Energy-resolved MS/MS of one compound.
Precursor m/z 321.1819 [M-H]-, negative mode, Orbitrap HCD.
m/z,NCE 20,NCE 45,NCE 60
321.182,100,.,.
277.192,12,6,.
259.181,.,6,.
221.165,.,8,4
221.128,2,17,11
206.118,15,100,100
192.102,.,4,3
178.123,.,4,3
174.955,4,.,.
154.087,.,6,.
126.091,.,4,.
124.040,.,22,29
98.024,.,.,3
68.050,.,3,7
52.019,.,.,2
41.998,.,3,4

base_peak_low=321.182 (C17H25N2O4-); base_peak_high=206.118 (C12H16NO2-)
Q: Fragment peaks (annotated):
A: 277.192 C16H25N2O2-, 221.128 C12H17N2O2-, 206.118 C12H16NO2-, 124.040 C6H6NO2-
Q: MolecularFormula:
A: C17H26N2O4
Q: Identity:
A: Perindoprilat Lactam A
Q: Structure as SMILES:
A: CCCC(C(=O)O)N1C(=O)C2CC3CCCCC3N2C(=O)C1C
